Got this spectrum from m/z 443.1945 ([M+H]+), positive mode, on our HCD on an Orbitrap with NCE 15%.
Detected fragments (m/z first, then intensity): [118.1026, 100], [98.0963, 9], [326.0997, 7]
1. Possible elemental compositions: C25H25F3N2O2 (+0.9 ppm), C15H26N10O4S (+2.9 ppm), C24H30ClF3O2 (-3.2 ppm), C16H31ClF4N2O5 (+3.3 ppm), C20H34ClF2O4P (+4.7 ppm); 90 CHNOPSFCl formulas within 5 ppm
2. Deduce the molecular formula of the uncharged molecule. C25H25F3N2O2
3. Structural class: Harmala alkaloids
4. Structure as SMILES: c12c([nH]c3ccccc13)C(c1c(F)cc(C=CC(=O)O)cc1F)N(CC(C)(C)F)C(C)C2
